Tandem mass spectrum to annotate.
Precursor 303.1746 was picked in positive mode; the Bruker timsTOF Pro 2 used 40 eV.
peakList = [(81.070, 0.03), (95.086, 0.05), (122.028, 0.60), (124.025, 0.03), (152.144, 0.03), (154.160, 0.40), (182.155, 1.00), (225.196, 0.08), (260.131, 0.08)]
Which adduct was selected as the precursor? [M+H]+. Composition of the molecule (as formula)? C14H26N2O3S. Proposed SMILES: CN(CC(=O)N1CCC2(CCCCCC2)C1)S(C)(=O)=O.
